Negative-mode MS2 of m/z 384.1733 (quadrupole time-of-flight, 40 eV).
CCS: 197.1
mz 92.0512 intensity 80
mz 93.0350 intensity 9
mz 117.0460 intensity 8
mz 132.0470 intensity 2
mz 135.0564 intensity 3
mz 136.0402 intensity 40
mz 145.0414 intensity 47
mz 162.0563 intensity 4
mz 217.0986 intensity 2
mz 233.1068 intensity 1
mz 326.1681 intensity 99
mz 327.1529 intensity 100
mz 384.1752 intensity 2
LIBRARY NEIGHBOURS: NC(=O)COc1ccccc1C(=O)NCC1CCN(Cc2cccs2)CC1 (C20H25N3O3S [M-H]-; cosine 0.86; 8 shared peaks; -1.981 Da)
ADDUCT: [M-H]-
NEUTRAL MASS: 385.1802
CANDIDATE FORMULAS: C21H24FN3O3 (+1.1 ppm), C14H32N3O5PS (+1.4 ppm), C21H27N3O2S (-4.7 ppm), C21H27ClF3N (+5.6 ppm); 75 CHNOPSFCl formulas within 10 ppm
FORMULA: C21H24FN3O3
NAME: 2-(carbamoylmethoxy)-N-{1-[(4-fluorophenyl)methyl]piperidin-4-yl}benzamide
SMILES: NC(=O)COc1ccccc1C(=O)NC1CCN(Cc2ccc(F)cc2)CC1
